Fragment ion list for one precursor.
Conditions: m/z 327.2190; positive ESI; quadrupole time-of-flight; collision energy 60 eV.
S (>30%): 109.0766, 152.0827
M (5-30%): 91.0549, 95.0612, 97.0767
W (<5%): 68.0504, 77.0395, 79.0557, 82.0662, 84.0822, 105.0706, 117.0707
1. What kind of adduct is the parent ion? [M+H]+
2. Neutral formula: C19H26N4O
3. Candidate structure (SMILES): Cc1cc(CNC(=O)N2CCCC2(C)Cc2ccccc2)n(C)n1
